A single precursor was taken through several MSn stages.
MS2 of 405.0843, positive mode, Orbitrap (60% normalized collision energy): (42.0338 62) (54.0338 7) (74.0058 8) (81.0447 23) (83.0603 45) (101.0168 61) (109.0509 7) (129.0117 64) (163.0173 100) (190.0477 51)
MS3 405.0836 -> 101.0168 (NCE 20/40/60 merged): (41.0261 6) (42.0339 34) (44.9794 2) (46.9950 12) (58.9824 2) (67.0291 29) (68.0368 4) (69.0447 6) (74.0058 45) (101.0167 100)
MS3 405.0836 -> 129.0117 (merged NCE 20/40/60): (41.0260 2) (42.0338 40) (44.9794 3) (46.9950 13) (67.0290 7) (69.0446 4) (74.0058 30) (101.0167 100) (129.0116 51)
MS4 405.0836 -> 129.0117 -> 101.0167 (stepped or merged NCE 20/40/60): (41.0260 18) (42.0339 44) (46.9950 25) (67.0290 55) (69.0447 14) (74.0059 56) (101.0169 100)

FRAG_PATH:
C15H16F3N4O4S+ -(C12H11F3N2O4)-> C3H5N2S+
C15H16F3N4O4S+ -(C11H11F3N2O3)-> C4H5N2OS+ -(CO)-> C3H5N2S+
1. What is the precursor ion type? [M+H]+
2. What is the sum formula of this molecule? C15H15F3N4O4S
3. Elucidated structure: Cn1cnc(S(=O)(=O)NC2CCN(c3cccc(OC(F)(F)F)c3)C2=O)c1
